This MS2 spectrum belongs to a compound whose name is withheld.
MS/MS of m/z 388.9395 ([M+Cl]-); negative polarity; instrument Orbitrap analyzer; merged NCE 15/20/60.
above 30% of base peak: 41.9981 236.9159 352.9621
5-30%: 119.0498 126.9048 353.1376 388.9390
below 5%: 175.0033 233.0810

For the [M+Cl]- case the neutral comes to 388.9395 - 34.9694 = 353.9701 Da.
Elemental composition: C9H11IN2O5, -3.3 ppm, RDBE 5.
Fragment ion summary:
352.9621 C9H10IN2O5-, loss of hydrogen chloride (ClH)
236.9159 C4H2IN2O2-, loss of C5H9ClO3
126.9048 I-, loss of C9H11ClN2O5; iodide
41.9981 CNO-, loss of C8H11ClINO4; cyanate
The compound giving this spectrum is idoxuridine, C9H11IN2O5, SMILES O=c1[nH]c(=O)n(C2CC(O)C(CO)O2)cc1I.
